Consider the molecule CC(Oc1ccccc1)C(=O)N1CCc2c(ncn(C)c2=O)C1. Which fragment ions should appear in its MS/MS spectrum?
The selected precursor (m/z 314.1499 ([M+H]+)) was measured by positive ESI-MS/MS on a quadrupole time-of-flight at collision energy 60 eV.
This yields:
S (over 30%): m/z 77.039 80.050 95.061 107.061 123.056 137.071 164.082
M (5 to 30%): m/z 68.050 92.050 96.045 108.045 109.076 149.070 150.067 151.049 162.067
CCS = 175.6
